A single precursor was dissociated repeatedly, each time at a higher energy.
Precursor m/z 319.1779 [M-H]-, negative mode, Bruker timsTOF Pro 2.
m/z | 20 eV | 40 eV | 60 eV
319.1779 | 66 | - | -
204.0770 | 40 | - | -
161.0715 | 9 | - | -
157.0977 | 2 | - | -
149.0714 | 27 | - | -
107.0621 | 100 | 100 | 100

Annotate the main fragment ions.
204.0770 C10H10N3O2-, 149.0714 C8H9N2O-, 107.0621 C6H7N2-
Identify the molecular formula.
C16H24N4O3
Give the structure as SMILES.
Cc1ccc(NC(=O)CCNC(=O)N2CC(C)OC(C)C2)nc1
